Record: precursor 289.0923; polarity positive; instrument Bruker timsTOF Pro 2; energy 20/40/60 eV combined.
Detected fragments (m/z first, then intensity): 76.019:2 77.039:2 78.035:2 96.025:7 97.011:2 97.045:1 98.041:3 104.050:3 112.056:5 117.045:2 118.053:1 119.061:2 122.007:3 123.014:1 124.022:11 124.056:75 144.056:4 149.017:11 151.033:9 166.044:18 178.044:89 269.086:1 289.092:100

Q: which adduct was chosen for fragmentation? [M+H]+
Give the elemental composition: C14H13FN4S
Assigned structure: C(Cc1ncccc1F)Nc1ncnc2sc(C)cc12
What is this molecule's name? N-[2-(3-fluoropyridin-2-yl)ethyl]-6-methylthieno[2,3-d]pyrimidin-4-amine
